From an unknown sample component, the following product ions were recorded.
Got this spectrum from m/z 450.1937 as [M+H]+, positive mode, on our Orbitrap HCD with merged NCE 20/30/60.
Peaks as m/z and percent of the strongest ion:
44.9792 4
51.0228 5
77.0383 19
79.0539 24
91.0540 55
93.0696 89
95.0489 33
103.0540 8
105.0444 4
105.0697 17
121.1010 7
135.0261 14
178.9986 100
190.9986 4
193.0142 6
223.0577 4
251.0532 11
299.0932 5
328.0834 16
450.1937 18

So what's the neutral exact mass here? 449.1847
Are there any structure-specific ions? 91.0540 = benzyl/tropylium, 77.0383 = phenyl
Empirical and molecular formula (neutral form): C27H31NOS2
Groups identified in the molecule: tertiary amine; benzene ring; thiophene; alkyne
Canonical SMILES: CCN(CC=CC#CC(C)(C)C)Cc1cccc(OCc2cc(-c3ccsc3)cs2)c1
